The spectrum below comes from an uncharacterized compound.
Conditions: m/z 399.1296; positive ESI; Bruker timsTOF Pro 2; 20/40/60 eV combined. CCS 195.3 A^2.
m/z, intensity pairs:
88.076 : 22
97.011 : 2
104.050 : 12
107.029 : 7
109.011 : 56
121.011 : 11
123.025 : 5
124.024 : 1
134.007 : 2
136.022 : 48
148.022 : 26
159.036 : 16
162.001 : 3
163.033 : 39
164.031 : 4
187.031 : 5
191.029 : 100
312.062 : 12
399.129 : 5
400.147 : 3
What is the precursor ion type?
[M+H]+
What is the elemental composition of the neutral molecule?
C20H19FN4O2S
Enter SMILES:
N#Cc1nc(-c2ccc(F)cc2)oc1NCC(c1cccs1)N1CCOCC1
